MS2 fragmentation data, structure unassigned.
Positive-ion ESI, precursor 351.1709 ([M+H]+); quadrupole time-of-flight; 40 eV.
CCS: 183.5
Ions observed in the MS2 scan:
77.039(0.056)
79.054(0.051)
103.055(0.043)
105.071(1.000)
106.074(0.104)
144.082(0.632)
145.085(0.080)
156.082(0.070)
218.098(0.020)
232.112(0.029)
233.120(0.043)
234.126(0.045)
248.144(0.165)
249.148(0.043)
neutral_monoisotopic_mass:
350.1630
Which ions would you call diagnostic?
77.039 = phenyl
Which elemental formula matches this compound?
C21H22N2O3
Structural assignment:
Cc1ccccc1CN(CC(=O)O)C(=O)Cc1c[nH]c2cccc(C)c12
